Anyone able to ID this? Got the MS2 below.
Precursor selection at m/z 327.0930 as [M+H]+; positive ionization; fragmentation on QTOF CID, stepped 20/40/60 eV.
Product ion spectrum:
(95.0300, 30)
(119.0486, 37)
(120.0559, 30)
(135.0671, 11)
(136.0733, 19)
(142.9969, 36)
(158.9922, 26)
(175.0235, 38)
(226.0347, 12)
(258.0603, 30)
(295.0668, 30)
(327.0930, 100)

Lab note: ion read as [M+H]+, so M = 327.0930 - 1.0073 = 326.0857 Da.
83 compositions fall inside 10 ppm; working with C13H15FN4O3S (+2.6 ppm; RDBE 8).
Explained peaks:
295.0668 C12H12FN4O2S+, loss of methanol (CH4O)
258.0603 C11H13FNO3S+, loss of C2H3N3
226.0347 C10H9FNO2S+, loss of C3H7N3O
158.9922 C6H4FO2S+, loss of C7H12N4O
142.9969 C6H4FOS+, loss of C7H12N4O2
120.0559 C6H6N3+, loss of C7H10FNO3S
95.0300 C6H4F+, loss of C7H12N4O3S
Proposed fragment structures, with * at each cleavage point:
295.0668 *C1CC(c2ncn[nH]2)N(S(=O)(=O)c2ccccc2F)C1
258.0603 *C1CC(OC)CN1S(=O)(=O)c1ccccc1F
226.0347 *C1CC(*)N(S(=O)(=O)c2ccccc2F)C1
158.9922 *S(=O)(=O)c1ccccc1F
Result: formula C13H15FN4O3S, SMILES COC1CC(c2ncn[nH]2)N(S(=O)(=O)c2ccccc2F)C1
